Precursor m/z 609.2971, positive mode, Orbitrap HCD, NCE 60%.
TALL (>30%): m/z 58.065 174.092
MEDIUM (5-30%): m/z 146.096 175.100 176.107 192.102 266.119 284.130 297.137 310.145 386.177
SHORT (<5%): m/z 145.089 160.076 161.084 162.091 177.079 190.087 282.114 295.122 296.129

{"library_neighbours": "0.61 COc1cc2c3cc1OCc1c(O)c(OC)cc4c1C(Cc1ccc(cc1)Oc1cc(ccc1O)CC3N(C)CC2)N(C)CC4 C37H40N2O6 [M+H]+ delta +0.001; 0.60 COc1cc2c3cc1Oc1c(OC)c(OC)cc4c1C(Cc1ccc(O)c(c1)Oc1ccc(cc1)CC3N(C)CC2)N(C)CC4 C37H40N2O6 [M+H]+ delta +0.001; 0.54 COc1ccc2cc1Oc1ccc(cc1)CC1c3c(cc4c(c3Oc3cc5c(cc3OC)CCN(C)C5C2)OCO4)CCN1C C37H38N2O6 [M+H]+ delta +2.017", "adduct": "[M]+", "formula": "C37H41N2O6+", "diagnostic_ions": "58.065 = dimethyliminium", "smiles": "COc1cc2c3c(c1O)Oc1ccc(cc1)CC1c4cc(c(OC)cc4CCN1C)Oc1cc(ccc1O)CC3[N+](C)(C)CC2", "name": "tubocurarine chloride"}
